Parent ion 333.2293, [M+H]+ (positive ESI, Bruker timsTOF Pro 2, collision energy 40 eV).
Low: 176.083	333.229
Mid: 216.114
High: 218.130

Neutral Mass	332.2212
Precursor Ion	C18H29N4O2+
Fragments	218.130 C12H16N3O+; 216.114 C12H14N3O+; 176.083 C9H10N3O+
Formula	C18H28N4O2
Rdbe	7
Groups	alcohol; urea; pyridine; pyrrolidine
Smiles	Cc1cc(CNC(=O)N2CCC(O)C2(C)C)cc(N2CCCC2)n1
